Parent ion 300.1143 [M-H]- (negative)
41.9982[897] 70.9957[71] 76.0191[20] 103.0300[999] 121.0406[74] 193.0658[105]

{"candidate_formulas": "C19H15N3O (+0.2 ppm), C8H20FN5O4S (-1.4 ppm), C12H25Cl2NO3 (+1.4 ppm), C11H19N5O3S (+2.4 ppm); 18 CHNOPSFCl formulas within 5 ppm", "formula": "C19H15N3O", "fragments": "121.0406 C6H5N2O-, 103.0300 C6H3N2-, 41.9982 CNO-", "diagnostic_ions": "41.9982 = cyanate", "smiles": "C(=NNC(=O)c1cccnc1)c1ccc2c3c(cccc13)CC2", "instrument": "Orbitrap ID-X", "collision_energy": "NCE 60"}
